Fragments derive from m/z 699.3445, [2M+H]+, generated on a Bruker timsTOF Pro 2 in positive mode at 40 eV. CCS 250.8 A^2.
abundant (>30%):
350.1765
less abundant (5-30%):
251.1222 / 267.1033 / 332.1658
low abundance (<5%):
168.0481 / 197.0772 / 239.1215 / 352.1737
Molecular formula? C15H23N7OS. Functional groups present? amide; piperidine; thiazole. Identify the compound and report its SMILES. CC(C)(C)c1nc(C(=O)N2CCC(Nc3nc(N)n[nH]3)CC2)cs1.
